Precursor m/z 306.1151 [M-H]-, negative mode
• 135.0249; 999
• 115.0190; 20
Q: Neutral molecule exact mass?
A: 307.1220
Q: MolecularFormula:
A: C16H18FNO4
Q: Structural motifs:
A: carboxylic acid; amide; benzene ring; furan; aryl fluoride
Q: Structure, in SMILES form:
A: c12oc(C(=O)NCC(CC)(CC)C(=O)O)cc1cccc2F
Q: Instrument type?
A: Bruker timsTOF Pro 2
Q: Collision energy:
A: 40 eV
Q: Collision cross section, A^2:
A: 175.0
